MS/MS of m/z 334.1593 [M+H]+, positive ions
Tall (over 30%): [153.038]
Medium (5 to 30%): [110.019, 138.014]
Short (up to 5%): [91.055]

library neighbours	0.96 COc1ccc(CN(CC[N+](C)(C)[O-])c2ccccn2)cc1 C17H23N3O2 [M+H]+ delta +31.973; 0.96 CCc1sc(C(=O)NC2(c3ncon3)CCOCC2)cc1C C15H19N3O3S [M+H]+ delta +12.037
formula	C17H23N3O2S
rdbe	8
groups	amide, thiophene
smiles	o1nc(C2CC2)nc1C(NC(=O)c1cc(C)c(CC)s1)C(C)C
instrument	Bruker timsTOF Pro 2
collision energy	stepped 20/40/60 eV
ccs	183.9
